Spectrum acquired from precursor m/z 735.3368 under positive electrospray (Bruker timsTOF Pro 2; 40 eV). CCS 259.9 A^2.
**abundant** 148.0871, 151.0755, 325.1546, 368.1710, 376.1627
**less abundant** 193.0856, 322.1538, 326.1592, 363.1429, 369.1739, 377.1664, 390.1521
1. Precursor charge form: [2M+H]+
2. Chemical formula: C19H21N5O3
3. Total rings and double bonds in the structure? 12
4. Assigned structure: COc1ccc(CCC(=O)Nc2cccc(-n3nnnc3C)c2)cc1OC
